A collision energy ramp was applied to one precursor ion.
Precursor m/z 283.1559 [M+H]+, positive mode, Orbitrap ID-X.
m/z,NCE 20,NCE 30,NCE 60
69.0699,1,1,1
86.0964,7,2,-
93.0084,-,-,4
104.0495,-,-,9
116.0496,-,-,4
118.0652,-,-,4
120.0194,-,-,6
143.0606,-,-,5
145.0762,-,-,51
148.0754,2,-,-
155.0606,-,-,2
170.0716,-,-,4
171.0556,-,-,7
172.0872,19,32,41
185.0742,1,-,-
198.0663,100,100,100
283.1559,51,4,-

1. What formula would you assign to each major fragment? 198.0663 C11H8N3O+, 172.0872 C10H10N3+
2. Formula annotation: C16H18N4O
3. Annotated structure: CC1(NC(=O)Nc2cnc(-c3ccccc3)nc2)CCC1
